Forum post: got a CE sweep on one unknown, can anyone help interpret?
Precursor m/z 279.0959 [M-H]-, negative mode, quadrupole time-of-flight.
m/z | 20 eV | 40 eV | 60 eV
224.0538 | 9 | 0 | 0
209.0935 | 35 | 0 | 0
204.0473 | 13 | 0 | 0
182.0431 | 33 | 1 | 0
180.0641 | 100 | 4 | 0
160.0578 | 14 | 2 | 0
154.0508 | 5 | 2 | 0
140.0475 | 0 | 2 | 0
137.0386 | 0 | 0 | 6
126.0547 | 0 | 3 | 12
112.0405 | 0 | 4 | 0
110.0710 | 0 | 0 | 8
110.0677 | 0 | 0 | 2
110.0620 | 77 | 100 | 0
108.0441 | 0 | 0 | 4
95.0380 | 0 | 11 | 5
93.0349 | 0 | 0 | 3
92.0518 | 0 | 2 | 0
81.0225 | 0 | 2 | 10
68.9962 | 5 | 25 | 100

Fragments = 209.0935 C10H13N2O3-, 182.0431 C6H7F3NO2-, 126.0547 C4H7F3N-, 95.0380 C5H5NO-, 68.9962 CF3-
Formula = C11H15F3N2O3
Smiles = CCc1nocc1C(=O)NC(C)(C)C(O)C(F)(F)F
Name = 3-ethyl-N-(4,4,4-trifluoro-3-hydroxy-2-methylbutan-2-yl)-1,2-oxazole-4-carboxamide
